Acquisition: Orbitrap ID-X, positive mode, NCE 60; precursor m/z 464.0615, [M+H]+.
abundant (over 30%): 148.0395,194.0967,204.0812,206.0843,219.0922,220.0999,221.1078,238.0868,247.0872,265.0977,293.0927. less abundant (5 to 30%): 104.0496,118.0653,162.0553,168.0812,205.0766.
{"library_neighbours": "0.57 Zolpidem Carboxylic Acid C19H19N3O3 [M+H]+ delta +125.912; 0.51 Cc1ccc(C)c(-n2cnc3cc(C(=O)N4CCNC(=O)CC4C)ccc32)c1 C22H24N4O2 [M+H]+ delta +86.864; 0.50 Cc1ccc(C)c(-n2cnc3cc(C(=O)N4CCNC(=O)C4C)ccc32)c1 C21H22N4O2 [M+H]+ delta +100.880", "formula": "C23H18BrN3O3", "precursor_ion": "C23H19BrN3O3+", "fragments": "265.0977 C16H13N2O2+; 238.0868 C15H12NO2+; 219.0922 C15H11N2+; 206.0843 C14H10N2+; 194.0967 C14H12N+", "smiles": "Cc1cc(C=C(C#N)C(=O)Nc2cccc(Br)c2)c(C)n1-c1ccc(C(=O)O)cc1"}
